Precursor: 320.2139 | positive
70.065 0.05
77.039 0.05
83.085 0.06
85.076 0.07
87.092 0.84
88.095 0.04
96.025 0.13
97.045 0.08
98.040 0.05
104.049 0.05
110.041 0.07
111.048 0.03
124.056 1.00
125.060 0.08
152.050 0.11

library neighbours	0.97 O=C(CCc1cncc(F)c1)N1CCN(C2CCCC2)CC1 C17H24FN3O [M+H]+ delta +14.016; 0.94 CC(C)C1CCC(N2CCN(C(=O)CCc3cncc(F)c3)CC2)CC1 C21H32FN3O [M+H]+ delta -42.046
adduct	[M+H]+
neutral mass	319.2060
candidate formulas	C15H27F2N3O2 (-1.6 ppm), C18H26FN3O (+2.0 ppm), C16H31FNO2P (-3.2 ppm), C17H31ClFNO (-3.7 ppm); 13 CHNOPSFCl formulas within 10 ppm
formula	C18H26FN3O
fragments	124.056 C7H7FN+; 96.025 C5H3FN+; 87.092 C4H11N2+
smiles	O=C(CCc1cncc(F)c1)N1CCN(C2CCCCC2)CC1
name	1-(4-cyclohexylpiperazin-1-yl)-3-(5-fluoropyridin-3-yl)propan-1-one
instrument	Bruker timsTOF Pro 2
collision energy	60 eV
ccs	171.9
